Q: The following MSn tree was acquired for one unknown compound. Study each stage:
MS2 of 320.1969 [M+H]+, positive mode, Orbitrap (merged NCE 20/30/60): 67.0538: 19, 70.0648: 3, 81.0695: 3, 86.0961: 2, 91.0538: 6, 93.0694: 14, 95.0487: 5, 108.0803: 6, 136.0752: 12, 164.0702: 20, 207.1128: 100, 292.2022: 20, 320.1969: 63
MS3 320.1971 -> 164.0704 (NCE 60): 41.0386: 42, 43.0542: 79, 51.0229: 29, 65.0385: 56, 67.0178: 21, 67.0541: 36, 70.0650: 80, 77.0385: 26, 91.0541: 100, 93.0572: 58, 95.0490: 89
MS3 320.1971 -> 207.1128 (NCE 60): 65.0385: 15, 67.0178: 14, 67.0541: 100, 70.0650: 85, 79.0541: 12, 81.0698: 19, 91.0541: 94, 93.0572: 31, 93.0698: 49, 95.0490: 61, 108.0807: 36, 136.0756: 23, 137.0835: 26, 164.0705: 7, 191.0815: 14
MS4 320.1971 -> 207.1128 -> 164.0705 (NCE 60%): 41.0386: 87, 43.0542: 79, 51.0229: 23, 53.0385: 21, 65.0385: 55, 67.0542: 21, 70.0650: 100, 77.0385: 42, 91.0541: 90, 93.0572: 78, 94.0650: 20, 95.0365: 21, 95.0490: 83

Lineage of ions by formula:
C17H26N3O3+ -(C8H16N2O)-> C9H10NO2+
C17H26N3O3+ -(C6H11NO)-> C11H15N2O2+ -(C2H5N)-> C9H10NO2+
{"formula": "C17H25N3O3", "smiles": "CC(C)CC1C(=O)NCCN1C(=O)c1cc(C(C)C)[nH]c(=O)c1"}
